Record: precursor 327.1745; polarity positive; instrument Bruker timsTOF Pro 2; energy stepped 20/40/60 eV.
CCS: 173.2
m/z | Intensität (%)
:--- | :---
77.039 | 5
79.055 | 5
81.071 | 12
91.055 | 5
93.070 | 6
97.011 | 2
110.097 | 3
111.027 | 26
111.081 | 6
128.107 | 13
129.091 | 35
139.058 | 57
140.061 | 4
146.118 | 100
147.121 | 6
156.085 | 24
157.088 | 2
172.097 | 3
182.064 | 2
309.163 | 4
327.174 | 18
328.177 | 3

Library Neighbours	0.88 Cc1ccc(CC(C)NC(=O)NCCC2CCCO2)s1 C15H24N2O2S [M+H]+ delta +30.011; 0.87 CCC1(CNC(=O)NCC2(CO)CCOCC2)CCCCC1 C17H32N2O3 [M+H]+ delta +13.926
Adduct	[M+H]+
Formula	C16H26N2O3S
Precursor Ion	C16H27N2O3S+
Smiles	Cc1ccc(CC(C)NC(=O)NCC2(CO)CCOCC2)s1
